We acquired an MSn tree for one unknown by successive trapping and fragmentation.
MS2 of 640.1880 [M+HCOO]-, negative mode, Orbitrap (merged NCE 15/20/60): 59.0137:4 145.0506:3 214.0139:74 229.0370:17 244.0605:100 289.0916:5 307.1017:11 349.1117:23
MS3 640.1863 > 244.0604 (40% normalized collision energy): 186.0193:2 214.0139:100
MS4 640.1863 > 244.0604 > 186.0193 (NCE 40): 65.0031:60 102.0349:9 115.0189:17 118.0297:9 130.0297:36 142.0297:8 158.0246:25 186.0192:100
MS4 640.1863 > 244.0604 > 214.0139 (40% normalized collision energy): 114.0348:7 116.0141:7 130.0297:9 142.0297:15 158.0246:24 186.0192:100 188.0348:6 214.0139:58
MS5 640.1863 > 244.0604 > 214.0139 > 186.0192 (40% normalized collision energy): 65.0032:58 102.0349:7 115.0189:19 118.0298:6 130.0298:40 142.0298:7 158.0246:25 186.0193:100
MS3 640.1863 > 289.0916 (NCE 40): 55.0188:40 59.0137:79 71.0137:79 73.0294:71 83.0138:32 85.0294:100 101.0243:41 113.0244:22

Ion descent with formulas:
C28H34NO16- -(C15H24O12)-> C13H10NO4- -(C3H6O)-> C10H4NO3-
C28H34NO16- -(C15H24O12)-> C13H10NO4- -(C2H6)-> C11H4NO4- -(CO)-> C10H4NO3-
C28H34NO16- -(C16H17NO8)-> C12H17O8-
1. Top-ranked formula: C27H33NO14
2. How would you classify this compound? Organooxygen compounds / Carbohydrates and carbohydrate conjugates
3. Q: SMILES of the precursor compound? COc1c2ccoc2nc2c(OC)c(OC3OC(C)C(O)C(OC4OC(CO)C(O)C(O)C4O)C3OC(C)=O)ccc12
4. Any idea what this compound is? Haplosidine
